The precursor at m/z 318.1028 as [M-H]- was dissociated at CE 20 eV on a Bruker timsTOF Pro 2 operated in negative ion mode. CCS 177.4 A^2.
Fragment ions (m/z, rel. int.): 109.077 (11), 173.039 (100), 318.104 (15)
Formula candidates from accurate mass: C14H17N5O2S (-0.7 ppm), C11H16ClF2N7 (-7.2 ppm), C8H19F2N5O4S (-7.9 ppm); 51 CHNOPSFCl formulas within 10 ppm. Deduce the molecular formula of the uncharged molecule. C14H17N5O2S. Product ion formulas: 173.039 C6H9N2O2S-, 109.077 C6H9N2-. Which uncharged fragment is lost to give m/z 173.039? C8H7N3. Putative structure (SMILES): Cc1nc2cc(NS(=O)(=O)c3cnn(C(C)C)c3)ccc2[nH]1. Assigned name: N-(2-methyl-1H-1,3-benzodiazol-5-yl)-1-(propan-2-yl)-1H-pyrazole-4-sulfonamide.
